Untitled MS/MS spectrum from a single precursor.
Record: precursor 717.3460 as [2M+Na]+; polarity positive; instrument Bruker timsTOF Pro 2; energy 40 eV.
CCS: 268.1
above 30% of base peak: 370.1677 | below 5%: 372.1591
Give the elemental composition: C17H25N5OS. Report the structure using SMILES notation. Cc1csc(C(NC(=O)NC(C)c2cnn(C(C)C)c2)C2CC2)n1.
